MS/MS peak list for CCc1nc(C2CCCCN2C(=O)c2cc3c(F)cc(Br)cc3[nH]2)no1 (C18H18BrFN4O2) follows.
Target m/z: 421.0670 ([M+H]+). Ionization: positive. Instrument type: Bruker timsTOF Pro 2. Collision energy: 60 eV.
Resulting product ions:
         M/Z       height   annotation
      84.082          100      C5H10N+
     184.941           60
     239.946           55   C9H4BrFNO+
     211.951           53    C8H4BrFN+
     109.077            5
     126.104            4     C6H12N3+
      82.066            4       C5H8N+
     161.028            2
Ion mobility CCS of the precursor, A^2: 192.0
